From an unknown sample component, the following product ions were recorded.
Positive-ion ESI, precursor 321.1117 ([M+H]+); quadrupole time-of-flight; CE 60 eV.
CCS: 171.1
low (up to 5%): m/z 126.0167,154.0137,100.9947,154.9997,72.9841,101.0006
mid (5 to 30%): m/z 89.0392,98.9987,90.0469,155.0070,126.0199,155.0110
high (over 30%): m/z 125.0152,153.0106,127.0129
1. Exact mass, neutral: 320.1040
2. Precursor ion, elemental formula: C15H18ClN4O2+
3. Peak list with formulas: 153.0106 C8H6ClO+, 125.0152 C7H6Cl+, 89.0392 C7H5+
4. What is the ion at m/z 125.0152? C7H6Cl+
5. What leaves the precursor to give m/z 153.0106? C7H12N4O
6. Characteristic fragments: 125.0152 = chlorobenzyl
7. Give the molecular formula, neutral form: C15H17ClN4O2
8. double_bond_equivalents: 9
9. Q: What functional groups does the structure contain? amide, benzene ring, piperidine, aryl chloride
10. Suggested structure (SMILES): Cc1ccc(C(=O)N2CCCC(c3nc(=O)[nH][nH]3)C2)c(Cl)c1
11. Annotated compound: 5-[1-(2-chloro-4-methylbenzoyl)piperidin-3-yl]-2,3-dihydro-1H-1,2,4-triazol-3-one
